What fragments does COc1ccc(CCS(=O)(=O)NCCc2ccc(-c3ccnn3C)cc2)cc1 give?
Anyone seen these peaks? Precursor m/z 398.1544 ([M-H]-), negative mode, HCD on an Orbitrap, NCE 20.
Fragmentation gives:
intense at m/z 171.0915 264.0793.
moderate at m/z 64.9695 89.0236.
faint at m/z 61.9877 235.0532.
